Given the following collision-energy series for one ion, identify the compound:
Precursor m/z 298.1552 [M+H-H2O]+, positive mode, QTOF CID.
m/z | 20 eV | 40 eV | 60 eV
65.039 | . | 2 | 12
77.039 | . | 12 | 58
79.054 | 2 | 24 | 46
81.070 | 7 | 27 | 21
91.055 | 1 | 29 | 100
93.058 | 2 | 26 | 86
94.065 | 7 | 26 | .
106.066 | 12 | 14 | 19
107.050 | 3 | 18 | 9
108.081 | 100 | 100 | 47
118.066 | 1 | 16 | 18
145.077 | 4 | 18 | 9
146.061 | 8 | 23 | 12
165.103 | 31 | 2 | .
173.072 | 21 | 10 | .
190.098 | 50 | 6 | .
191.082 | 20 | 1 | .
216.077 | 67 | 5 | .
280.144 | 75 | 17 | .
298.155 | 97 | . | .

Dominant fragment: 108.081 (C7H10N+) at low energy, 91.055 (C7H7+) at high energy.
Question: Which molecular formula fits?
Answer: C17H21N3O3
Question: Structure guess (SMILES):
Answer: C(C(=O)Nc1ccc(C)cc1)c1noc(CC2(O)CCCC2)n1
